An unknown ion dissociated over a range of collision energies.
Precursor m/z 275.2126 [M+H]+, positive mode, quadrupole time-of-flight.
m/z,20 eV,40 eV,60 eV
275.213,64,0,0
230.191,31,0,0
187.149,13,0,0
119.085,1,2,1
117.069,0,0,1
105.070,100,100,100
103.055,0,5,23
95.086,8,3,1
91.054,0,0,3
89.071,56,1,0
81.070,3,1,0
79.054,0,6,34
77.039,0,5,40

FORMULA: C17H26N2O
SMILES: Cc1cccc(C2(CNC(C)C(N)=O)CCCCC2)c1
